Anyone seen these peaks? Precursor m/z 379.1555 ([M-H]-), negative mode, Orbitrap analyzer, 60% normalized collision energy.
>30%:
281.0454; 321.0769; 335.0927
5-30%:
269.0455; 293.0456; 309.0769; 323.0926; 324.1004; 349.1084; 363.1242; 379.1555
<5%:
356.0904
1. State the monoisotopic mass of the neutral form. 380.1624
2. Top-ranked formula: C23H24O5
3. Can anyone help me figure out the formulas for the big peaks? 363.1242 C22H19O5-; 349.1084 C21H17O5-; 324.1004 C19H16O5-; 323.0926 C19H15O5-; 309.0769 C18H13O5-; 293.0456 C17H9O5-; 269.0455 C15H9O5-
4. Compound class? Organoheterocyclic compounds / Benzopyrans
5. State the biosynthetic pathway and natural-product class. Shikimates and Phenylpropanoids; Xanthones
6. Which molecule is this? 8-Desoxygartanin
7. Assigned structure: CC(C)=CCc1c(O)c(CC=C(C)C)c2oc3c(O)cccc3c(=O)c2c1O
8. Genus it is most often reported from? Garcinia
